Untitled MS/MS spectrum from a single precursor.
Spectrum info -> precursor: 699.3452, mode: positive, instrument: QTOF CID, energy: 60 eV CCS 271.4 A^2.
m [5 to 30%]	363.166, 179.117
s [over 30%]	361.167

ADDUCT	[2M+Na]+
FORMULA	C16H26N4O2S
SMILES	CCCN1CCCN(C(=O)NCCc2csc(CC)n2)CC1=O
